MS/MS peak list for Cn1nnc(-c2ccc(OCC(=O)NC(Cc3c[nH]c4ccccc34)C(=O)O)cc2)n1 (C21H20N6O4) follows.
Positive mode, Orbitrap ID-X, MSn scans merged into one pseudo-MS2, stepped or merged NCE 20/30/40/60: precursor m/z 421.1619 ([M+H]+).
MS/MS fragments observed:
77.0385	310
115.0541	274
130.0650	999
144.0806	214
171.0916	229
188.0706	358
316.1081	335
375.1567	502
